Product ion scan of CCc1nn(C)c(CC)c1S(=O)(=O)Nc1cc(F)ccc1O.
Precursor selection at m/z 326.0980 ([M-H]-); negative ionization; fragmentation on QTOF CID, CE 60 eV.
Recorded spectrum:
**BIG PEAKS (above 30% of base peak)** 93.035 [C6H5O-]
**MID-SIZE PEAKS (5-30%)** 80.980, 105.976, 109.078, 119.992, 133.076, 135.094, 137.108 [C8H13N2-]
**SMALL PEAKS (below 5%)** 92.027, 121.077 [C7H9N2-]
